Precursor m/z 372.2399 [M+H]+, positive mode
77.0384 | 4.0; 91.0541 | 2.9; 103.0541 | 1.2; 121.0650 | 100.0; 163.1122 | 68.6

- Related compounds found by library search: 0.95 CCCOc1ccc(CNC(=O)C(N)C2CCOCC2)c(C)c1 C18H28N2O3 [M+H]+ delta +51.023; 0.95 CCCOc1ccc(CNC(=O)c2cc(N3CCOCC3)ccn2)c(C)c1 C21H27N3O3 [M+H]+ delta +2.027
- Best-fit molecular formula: C20H29N5O2
- Which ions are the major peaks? 163.1122 C11H15O+, 121.0650 C8H9O+, 77.0384 C6H5+
- Substructure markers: 91.0541 = benzyl/tropylium, 77.0384 = phenyl
- What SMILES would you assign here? CCCOc1ccc(CNC(=O)N2CCCC(Cn3ccnn3)C2)c(C)c1
- Chemical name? N-[(2-methyl-4-propoxyphenyl)methyl]-3-[(1H-1,2,3-triazol-1-yl)methyl]piperidine-1-carboxamide
- Instrument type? Bruker timsTOF Pro 2
- Energy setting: 20/40/60 eV combined
- CCS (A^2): 199.9
